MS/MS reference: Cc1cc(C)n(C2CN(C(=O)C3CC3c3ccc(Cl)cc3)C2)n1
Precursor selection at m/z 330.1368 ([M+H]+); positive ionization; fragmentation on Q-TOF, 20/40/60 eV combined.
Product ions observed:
97.0763	23	C5H9N2+
109.0764	13	C6H9N2+
115.0546	34	C9H7+
116.0622	29	C9H8+
135.0920	28	C8H11N2+
143.0498	8	C10H7O+
144.0575	100
152.1187	31	C8H14N3+
153.1027	51
179.0262	20	C10H8ClO+
330.1376	35	C18H21ClN3O+
